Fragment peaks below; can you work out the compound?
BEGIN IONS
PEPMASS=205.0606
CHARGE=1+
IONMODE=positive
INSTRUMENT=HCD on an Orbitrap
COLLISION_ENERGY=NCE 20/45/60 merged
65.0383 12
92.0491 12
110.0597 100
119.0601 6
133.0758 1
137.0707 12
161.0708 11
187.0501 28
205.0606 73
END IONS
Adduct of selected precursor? [M+H]+
Neutral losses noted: H2O (water) to 187.0501; CO2 (carbon dioxide) to 161.0708
What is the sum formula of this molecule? C10H8N2O3
Functional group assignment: carboxylic acid, pyridine, pyrimidine
Candidate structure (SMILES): c1cc(C)c2ncc(C(=O)O)c(=O)n2c1
Name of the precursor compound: 9-METHYL-4-OXO-4H-PYRIDO[1,2-A]PYRIMIDINE-3-CARBOXYLIC ACID
